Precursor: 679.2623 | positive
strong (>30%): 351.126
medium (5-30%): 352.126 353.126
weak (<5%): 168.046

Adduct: [2M+Na]+
Neutral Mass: 328.1358
Formula: C17H20N4OS
Precursor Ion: C34H40N8NaO2S2+
Groups: amide, thioether, benzene ring, pyridine
Smiles: CCC(C)NC(=O)CSc1nnc2cc(C)c3ccccc3n12
Instrument: Bruker timsTOF Pro 2
Collision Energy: 40 eV
Ccs: 255.4
